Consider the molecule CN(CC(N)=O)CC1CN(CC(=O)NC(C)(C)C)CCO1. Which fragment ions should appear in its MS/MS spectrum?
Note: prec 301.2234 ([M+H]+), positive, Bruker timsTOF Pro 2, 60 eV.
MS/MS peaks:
70.0662(51) = C4H8N+
72.0450(295) = C3H6NO+
73.0768(70) = C3H9N2+
74.0604(195) = C3H8NO+
82.0657(175) = C5H8N+
84.0450(109) = C4H6NO+
84.0813(159) = C5H10N+
86.0604(124) = C4H8NO+
88.0772(23) = C4H10NO+
94.0658(30) = C6H8N+
98.0604(45) = C5H8NO+
99.0686(36)
100.0760(50) = C5H10NO+
101.0714(310) = C4H9N2O+
112.0762(1000) = C6H10NO+
Ion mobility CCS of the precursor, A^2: 170.8
